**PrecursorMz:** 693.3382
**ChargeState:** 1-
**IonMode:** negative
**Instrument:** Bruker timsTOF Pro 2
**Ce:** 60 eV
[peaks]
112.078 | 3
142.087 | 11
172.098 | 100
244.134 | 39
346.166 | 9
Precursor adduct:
[2M-H]-
Q: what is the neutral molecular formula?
C19H25NO5
Precursor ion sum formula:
C38H49N2O10-
Assigned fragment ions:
244.134 C15H18NO2-; 172.098 C8H14NO3-; 142.087 C7H12NO2-
Annotated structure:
O=C(O)CCN(C(=O)CC1OCCc2ccccc21)C1CCOCC1
